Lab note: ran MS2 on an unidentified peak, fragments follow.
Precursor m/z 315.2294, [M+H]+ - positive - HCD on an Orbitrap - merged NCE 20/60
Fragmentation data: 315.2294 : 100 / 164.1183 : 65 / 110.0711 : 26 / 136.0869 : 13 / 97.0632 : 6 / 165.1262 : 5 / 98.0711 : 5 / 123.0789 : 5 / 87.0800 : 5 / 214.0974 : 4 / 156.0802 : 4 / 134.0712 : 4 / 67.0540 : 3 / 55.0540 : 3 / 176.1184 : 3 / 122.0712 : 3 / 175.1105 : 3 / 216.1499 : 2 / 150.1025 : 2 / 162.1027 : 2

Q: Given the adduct [M+H]+, what is the neutral mass? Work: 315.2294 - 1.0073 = 314.2221 Da.
Accurate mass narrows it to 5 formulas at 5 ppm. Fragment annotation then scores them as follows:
C19H29F3 0.0 ppm, 7%
C17H26N6 +0.7 ppm, 95%
C14H27FN6O -2.9 ppm, 88%
Fragments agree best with C17H26N6, which has 8 rings plus double bonds and a +0.7 ppm error.
Product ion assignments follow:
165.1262 C9H15N3+, loss of C8H12N3
164.1183 C9H14N3+, loss of C8H13N3
136.0869 C7H10N3+, loss of C10H17N3
123.0789 C6H9N3+, loss of C11H18N3
110.0711 C5H8N3+, loss of C12H19N3
98.0711 C4H8N3+, loss of C13H19N3
97.0632 C4H7N3+, loss of C13H20N3
Annotated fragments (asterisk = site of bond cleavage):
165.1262 *CCC(CC*)Cc1nncn1C
110.0711 *C(*)Cc1nncn1C
98.0711 *Cc1nncn1C
97.0632 *Cc1nncn1C
In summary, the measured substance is CC(C)Cc1cc(N2CCC(Cc3nncn3C)CC2)ncn1, of composition C17H26N6.
